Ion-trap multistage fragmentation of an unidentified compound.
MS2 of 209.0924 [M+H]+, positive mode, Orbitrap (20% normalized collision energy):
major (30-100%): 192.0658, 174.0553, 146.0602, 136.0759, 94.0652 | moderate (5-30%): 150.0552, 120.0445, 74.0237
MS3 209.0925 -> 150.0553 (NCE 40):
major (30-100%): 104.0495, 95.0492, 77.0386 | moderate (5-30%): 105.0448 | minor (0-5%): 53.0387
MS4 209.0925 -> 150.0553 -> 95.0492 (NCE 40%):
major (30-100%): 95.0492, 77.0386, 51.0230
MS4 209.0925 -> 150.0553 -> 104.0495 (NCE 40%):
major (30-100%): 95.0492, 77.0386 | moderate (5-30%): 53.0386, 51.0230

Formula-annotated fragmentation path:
C10H13N2O3+ -(C2H5NO)-> C8H8NO2+ -(C2HNO)-> C6H7O+
C10H13N2O3+ -(C2H5NO)-> C8H8NO2+ -(CH2O2)-> C7H6N+
Formula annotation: C10H12N2O3. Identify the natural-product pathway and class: Amino acids and Peptides / Small peptides. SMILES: Nc1ccccc1C(=O)CC(N)C(=O)O.
